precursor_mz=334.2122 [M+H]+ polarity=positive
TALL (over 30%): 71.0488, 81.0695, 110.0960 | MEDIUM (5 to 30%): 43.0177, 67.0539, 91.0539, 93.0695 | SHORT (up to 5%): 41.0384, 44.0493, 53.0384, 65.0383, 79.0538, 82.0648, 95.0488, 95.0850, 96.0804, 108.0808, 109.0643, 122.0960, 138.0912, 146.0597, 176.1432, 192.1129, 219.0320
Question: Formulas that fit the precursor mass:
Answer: C16H29F2N3S (-0.3 ppm), C18H27N3O3 (-1.0 ppm), C12H28N7O2P (+2.1 ppm), C13H27F4N3O2 (+3.0 ppm); 9 CHNOPSFCl formulas within 5 ppm
Question: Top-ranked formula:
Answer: C18H27N3O3
Question: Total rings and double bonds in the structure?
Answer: 7
Question: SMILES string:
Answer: CC(C)c1noc(C23CCCC2CN(CC2(CC(=O)O)CC2)C3)n1
Question: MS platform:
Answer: Orbitrap ID-X
Question: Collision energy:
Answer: NCE 60
